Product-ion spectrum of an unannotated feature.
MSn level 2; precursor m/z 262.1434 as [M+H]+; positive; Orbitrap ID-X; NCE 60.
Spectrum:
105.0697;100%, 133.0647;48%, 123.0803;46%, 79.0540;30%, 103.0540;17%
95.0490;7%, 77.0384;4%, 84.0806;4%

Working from [M+H]+: M = 262.1434 - 1.0073 = 261.1361 Da.
Q: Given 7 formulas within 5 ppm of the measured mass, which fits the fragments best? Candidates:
C15H19NO3 -1.4 ppm, 100%
C9H20N5O2P +2.5 ppm, 75%
C8H19N7OS -4.0 ppm, 75%
C8H16FN7O2 +4.5 ppm, 93%
In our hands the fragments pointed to C15H19NO3: -1.4 ppm, RDBE 7.
Major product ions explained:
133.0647 C9H9O+, loss of C6H11NO2
105.0697 C8H9+, loss of C7H11NO3
103.0540 C8H7+, loss of C7H13NO3
95.0490 C6H7O+, loss of C9H13NO2
79.0540 C6H7+, loss of C9H13NO3
Substructure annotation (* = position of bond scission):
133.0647 *C(=O)c1cc(C)cc(C)c1
105.0697 *c1cc(C)cc(C)c1
103.0540 *c1cc(C)cc(C)c1
We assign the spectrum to 1-(3,5-DIMETHYLBENZOYL)PIPERIDINE-2-CARBOXYLIC ACID, formula C15H19NO3, SMILES Cc1cc(C)cc(C(=O)N2CCCCC2C(=O)O)c1.
